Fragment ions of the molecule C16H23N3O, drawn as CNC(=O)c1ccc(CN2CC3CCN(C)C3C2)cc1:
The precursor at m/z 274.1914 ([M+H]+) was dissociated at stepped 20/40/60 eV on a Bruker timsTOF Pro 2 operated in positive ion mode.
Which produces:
[
> 274.192 | 945
> 272.175 | 81
> 148.076 | 341
> 125.108 | 74
> 120.082 | 1000
> 119.074 | 42
> 118.042 | 49
> 110.097 | 105
> 107.050 | 51
> 98.097 | 40
> 96.082 | 62
> 91.055 | 72
> 90.047 | 82
> 82.065 | 81
> 81.058 | 42
> 77.039 | 61
]
CCS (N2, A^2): 170.3
